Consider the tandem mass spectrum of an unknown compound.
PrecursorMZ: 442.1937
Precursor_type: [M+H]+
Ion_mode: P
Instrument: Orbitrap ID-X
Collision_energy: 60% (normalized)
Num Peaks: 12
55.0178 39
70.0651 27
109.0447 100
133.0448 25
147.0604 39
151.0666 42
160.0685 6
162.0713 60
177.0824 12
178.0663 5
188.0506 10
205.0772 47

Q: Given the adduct [M+H]+, what is the neutral mass? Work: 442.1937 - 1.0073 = 441.1864 Da.
formula_candidates=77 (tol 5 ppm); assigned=C24H25F2N3O3; error=+0.1 ppm; rdbe=13
Fragment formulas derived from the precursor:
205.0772 C11H10FN2O+, loss of C13H16FNO2
162.0713 C10H9FN+, loss of C14H17FN2O3
151.0666 C8H8FN2+, loss of C16H18FNO3
147.0604 C10H8F+, loss of C14H18FN3O3
109.0447 C7H6F+, loss of C17H20FN3O3; fluorobenzyl
Pieces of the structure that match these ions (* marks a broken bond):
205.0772 *CCc1nc(-c2ccc(F)c(C)c2)no1
109.0447 *c1ccc(F)c(C)c1
Solution: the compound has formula C24H25F2N3O3 and SMILES C1CC(CC(O)c2ccc(F)cc2)N(C(=O)CCc2nc(-c3ccc(F)c(C)c3)no2)C1.
